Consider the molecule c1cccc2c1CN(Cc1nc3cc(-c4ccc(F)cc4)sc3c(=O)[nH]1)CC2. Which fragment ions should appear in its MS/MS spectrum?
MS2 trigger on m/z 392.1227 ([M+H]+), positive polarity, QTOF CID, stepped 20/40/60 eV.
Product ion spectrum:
91.054:3 105.070:4 115.054:3 117.070:9 119.086:7 130.066:3 131.073:7 144.081:4 146.097:100 229.024:6 230.008:2 232.023:7 247.034:3 259.034:5 288.060:5 392.124:69
